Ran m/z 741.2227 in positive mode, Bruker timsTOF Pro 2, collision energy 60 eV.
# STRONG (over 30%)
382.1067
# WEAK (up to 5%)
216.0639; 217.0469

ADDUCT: [2M+Na]+
FORMULA: C19H18FNO5
SMILES: O=C(NCC(C(=O)O)c1ccc(F)cc1)c1cccc2c1OCCCO2
